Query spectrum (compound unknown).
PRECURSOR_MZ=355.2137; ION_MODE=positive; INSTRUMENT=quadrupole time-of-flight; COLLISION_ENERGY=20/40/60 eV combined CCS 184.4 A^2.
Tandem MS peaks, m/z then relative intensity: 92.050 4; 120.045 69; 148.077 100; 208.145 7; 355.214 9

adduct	[M+H]+
neutral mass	354.2056
precursor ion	C20H27N4O2+
fragments	208.145 C11H18N3O+, 148.077 C9H10NO+, 120.045 C7H6NO+, 92.050 C6H6N+
formula	C20H26N4O2
rdbe	10
groups	amide; pyrrolidine
smiles	CCc1nnc(C23CCCC2CN(C(=O)c2cc[nH]c2C2CCC2)C3)o1
